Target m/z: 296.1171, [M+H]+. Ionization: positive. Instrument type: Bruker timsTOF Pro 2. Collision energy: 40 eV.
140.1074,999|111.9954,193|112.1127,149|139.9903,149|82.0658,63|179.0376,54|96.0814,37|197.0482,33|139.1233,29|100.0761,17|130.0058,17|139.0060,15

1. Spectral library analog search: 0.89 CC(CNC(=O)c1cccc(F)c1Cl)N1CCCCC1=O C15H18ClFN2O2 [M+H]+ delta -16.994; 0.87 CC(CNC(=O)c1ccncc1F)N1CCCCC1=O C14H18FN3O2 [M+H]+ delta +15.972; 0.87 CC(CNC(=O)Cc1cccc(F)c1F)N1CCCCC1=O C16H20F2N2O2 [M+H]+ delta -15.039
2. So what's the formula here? C14H18ClN3O2
3. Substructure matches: amide, lactam, pyridine, aryl chloride
4. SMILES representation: C(=O)(NCC(C)N1CCCCC1=O)c1ccc(Cl)cn1
